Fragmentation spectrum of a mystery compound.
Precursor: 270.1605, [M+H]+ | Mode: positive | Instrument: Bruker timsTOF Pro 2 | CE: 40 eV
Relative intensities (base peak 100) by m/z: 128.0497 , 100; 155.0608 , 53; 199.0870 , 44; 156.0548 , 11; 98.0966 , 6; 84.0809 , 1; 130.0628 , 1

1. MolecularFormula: C16H19N3O
2. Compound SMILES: O=C(NCCN1CCCC1)c1ccc2ccccc2n1
